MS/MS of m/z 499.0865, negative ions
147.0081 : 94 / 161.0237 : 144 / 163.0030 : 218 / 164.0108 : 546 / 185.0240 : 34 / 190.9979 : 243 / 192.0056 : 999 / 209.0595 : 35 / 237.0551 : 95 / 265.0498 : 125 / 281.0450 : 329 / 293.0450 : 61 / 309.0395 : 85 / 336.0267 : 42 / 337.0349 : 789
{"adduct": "[M-H]-", "neutral_mass": "500.0955", "candidate_formulas": "C14H23F3N2O12S (+2.8 ppm), C24H20O12 (-3.4 ppm), C19H22F5N2O4PS (-4.1 ppm); 275 CHNOPSFCl formulas within 5 ppm", "formula": "C24H20O12", "fragments": "337.0349 C18H9O7-, 192.0056 C9H4O5-, 190.9979 C9H3O5-, 164.0108 C8H4O4-, 163.0030 C8H3O4-", "np_class": "Shikimates and Phenylpropanoids > Coumarins > Simple coumarins", "name": "demethyldaphnoretin-7-O-glucoside", "smiles": "O=c1ccc2ccc(Oc3cc4cc(O)c(OC5OC(CO)C(O)C(O)C5O)cc4oc3=O)cc2o1", "reported_from": "Daphne oleoides", "instrument": "Orbitrap ID-X", "collision_energy": "NCE 60%"}
